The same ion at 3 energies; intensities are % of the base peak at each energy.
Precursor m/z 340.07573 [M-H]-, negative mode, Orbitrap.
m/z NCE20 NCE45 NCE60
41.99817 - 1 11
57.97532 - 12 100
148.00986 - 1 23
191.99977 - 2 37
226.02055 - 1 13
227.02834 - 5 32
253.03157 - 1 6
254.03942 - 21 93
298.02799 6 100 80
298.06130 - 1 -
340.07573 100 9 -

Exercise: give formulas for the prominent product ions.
298.02799 C14H8N3O3S-; 254.03942 C13H8N3OS-; 227.02834 C12H7N2OS-; 226.02055 C12H6N2OS-; 191.99977 C8H4N2O2S-; 148.00986 C7H4N2S-; 41.99817 CNO-
Which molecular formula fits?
C17H15N3O3S
SMILES:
CC(C)OC(=O)c1ccc2nc(NC(=O)c3cccnc3)sc2c1
